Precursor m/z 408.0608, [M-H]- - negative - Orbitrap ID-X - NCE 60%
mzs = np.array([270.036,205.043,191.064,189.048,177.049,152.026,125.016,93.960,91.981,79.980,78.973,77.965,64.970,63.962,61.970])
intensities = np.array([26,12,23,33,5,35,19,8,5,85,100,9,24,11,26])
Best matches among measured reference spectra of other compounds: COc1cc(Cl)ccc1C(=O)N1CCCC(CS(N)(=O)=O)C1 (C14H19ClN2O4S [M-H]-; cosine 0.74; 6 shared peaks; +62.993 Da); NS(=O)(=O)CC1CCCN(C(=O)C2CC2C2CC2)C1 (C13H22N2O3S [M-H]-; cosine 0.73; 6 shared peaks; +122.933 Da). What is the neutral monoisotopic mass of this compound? 409.0685. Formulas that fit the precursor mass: C18H20ClN3O2S2 (-1.1 ppm), C15H12FN5O8 (+2.7 ppm), C10H17FN9O2PS2 (+3.1 ppm); 109 CHNOPSFCl formulas within 5 ppm. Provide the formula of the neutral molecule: C18H20ClN3O2S2. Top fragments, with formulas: 79.980 H2NO2S-; 64.970 HO2S-; 61.970 NOS-. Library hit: N-[2-(4-CHLOROPHENYL)ETHYL]-2,5-DIMETHYL-4-(3-METHYL-1H-PYRAZOL-5-YL)THIOPHENE-3-SULFONAMIDE. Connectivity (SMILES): Cc1cc(-c2c(C)sc(C)c2S(=O)(=O)NCCc2ccc(Cl)cc2)n[nH]1.
